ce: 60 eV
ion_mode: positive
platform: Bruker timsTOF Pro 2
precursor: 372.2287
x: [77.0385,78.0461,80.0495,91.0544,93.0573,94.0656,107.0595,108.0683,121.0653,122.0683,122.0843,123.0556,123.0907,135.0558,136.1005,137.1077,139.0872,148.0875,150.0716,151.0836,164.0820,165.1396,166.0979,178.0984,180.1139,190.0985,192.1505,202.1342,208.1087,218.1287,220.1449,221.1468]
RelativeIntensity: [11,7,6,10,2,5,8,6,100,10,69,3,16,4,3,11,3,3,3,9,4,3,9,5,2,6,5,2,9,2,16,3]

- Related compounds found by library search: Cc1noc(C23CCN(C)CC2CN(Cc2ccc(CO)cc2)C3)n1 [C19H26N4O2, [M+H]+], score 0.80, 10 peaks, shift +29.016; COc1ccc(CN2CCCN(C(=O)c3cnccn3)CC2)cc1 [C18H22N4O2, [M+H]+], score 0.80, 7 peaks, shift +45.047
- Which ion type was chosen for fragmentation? [M+H]+
- Formula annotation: C21H29N3O3
- Proposed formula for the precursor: C21H30N3O3+
- Substructure-indicative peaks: 121.0653 = methoxybenzyl; 91.0544 = benzyl/tropylium; 77.0385 = phenyl
- SMILES: C(C)(C)C(CO)N(Cc1ccc(OC)cc1)C(=O)c1ccnc(N(C)C)c1
